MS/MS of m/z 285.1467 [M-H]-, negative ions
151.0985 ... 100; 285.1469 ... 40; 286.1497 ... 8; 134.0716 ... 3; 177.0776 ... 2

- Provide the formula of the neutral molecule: C14H18N6O
- Assign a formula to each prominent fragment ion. 151.0985 C7H11N4-
- RDBE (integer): 9
- Give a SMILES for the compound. O=C(c1c[nH]nc1C1CC1)N1CCCCC1c1nnc[nH]1
- Instrument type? Bruker timsTOF Pro 2
- Which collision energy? stepped 20/40/60 eV
- CCS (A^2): 176.9
